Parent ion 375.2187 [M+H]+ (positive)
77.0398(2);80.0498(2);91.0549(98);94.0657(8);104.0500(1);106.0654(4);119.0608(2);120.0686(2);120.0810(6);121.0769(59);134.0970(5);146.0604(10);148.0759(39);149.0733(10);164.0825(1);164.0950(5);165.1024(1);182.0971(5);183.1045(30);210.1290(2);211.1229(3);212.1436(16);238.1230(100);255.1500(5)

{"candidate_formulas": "C23H26N4O (+2.0 ppm), C14H32ClFN4O4 (+4.8 ppm), C13H32FN4O5P (+5.3 ppm); 50 CHNOPSFCl formulas within 10 ppm", "formula": "C23H26N4O", "rdbe": "13", "smiles": "CCN(Cc1ccccc1)c1ccc(C(=O)NC2CCc3[nH]ncc3C2)cc1", "instrument": "Bruker timsTOF Pro 2", "collision_energy": "40 eV", "ccs": "203.3"}
